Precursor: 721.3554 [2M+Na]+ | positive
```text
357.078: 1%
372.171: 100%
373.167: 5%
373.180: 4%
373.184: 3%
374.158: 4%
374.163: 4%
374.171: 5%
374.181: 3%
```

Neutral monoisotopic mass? 349.1824. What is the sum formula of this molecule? C18H27N3O2S. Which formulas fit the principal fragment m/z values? 372.171 C18H27N3NaO2S+. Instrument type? Bruker timsTOF Pro 2. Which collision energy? 40 eV.
